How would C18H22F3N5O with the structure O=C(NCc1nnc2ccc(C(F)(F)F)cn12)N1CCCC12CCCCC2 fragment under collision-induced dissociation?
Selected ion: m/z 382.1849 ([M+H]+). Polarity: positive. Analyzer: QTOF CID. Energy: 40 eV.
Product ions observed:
MZ = np.array([81.0701,140.1443,166.1231,188.0440,200.0440,243.0499,382.1867])
rel_int = np.array([2,3,9,7,14,100,2])
ion = ["C6H9+","C9H18N+","C10H16NO+","C7H5F3N3+","C8H5F3N3+","C9H6F3N4O+","C18H23F3N5O+"]
CCS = 187.9
